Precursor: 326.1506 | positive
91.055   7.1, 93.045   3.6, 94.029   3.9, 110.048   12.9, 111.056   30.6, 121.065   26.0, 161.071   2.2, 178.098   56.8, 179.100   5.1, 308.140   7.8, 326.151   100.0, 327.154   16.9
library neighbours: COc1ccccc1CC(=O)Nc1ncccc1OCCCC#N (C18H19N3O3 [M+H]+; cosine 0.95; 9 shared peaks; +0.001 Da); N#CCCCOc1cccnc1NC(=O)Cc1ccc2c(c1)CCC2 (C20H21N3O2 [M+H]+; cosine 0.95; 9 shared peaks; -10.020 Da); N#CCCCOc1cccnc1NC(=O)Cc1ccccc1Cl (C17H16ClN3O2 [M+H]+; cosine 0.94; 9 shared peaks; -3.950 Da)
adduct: [M+H]+
candidate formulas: C18H19N3O3 (+2.1 ppm), C10H20F5N3O3 (+2.6 ppm), C13H28ClN3S2 (+6.2 ppm), C14H25ClFNO4 (-7.0 ppm), C16H18F3N3O (+9.6 ppm); 38 CHNOPSFCl formulas within 10 ppm
formula: C18H19N3O3
precursor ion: C18H20N3O3+
smiles: COc1cccc(CC(=O)Nc2ncccc2OCCCC#N)c1
instrument: Bruker timsTOF Pro 2
collision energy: 20/40/60 eV combined
ccs: 173.1
